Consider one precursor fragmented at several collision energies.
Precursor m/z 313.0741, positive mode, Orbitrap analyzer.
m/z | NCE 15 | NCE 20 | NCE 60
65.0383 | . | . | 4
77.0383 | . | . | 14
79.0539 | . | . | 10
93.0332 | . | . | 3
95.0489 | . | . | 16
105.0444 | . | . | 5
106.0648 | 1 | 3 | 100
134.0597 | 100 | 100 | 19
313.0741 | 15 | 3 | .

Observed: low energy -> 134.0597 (C8H8NO+) base peak; high energy -> 106.0648 (C7H8N+) base peak.
What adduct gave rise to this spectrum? [M+H]+
Interpreted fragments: 134.0597 C8H8NO+; 106.0648 C7H8N+; 77.0383 C6H5+
What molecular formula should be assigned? C17H13ClN2O2
Output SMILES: CN(C(=O)Oc1ccnc2cc(Cl)ccc12)c1ccccc1
